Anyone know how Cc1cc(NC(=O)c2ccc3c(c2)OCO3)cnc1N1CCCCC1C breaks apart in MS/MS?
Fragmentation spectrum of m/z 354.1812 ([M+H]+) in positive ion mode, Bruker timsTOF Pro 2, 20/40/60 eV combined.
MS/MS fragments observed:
121.0288, 8 C7H5O2+; 122.0719, 3 C6H8N3+; 149.0240, 47 C8H5O3+; 150.0668, 4 C7H8N3O+; 162.0670, 3 C8H8N3O+;
255.0778, 3 C14H11N2O3+; 272.1035, 17 C14H14N3O3+; 284.1035, 15 C15H14N3O3+; 352.1660, 3; 354.1820, 100 C20H24N3O3+
